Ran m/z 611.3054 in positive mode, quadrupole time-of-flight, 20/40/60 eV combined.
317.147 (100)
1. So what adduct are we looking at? [2M+Na]+
2. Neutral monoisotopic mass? 294.1580
3. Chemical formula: C15H22N2O4
4. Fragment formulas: 317.147 C15H22N2NaO4+
